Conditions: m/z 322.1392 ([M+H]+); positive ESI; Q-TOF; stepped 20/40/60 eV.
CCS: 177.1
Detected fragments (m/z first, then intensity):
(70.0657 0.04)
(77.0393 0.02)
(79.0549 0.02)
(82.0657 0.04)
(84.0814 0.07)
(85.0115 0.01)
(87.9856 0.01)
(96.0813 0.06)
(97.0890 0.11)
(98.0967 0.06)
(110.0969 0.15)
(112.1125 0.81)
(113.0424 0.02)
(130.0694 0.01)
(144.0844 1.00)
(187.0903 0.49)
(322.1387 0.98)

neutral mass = 321.1311
formula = C16H20FN3OS
fragments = 144.0844 C7H14NS+; 112.1125 C7H14N+; 110.0969 C7H12N+
diagnostic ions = 84.0814 = tetrahydropyridinium (piperidine type)
smiles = CN1CCCC(CSc2nnc(Cc3ccccc3F)o2)C1
